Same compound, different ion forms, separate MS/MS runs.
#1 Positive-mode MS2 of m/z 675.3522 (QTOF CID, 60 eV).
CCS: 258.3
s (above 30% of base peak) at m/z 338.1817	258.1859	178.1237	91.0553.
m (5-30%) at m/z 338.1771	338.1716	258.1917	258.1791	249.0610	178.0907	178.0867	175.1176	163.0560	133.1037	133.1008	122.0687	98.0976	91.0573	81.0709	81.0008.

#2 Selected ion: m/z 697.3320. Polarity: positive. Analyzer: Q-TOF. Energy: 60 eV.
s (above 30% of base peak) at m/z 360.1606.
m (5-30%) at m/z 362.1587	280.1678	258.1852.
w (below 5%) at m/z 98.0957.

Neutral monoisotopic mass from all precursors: 337.1725 from 675.3522 as [2M+H]+, 337.1714 from 697.3320 as [2M+Na]+.
formula: C18H27NO3S
fragments: from the [2M+Na]+ precursor, 360.1606 C18H27NNaO3S+, 280.1678 C17H23NNaO+, 258.1852 C17H24NO+
smiles: CCCC(C(=O)NC1CCCC(S(C)(=O)=O)C1)c1ccccc1
name: N-(3-methanesulfonylcyclohexyl)-2-phenylpentanamide
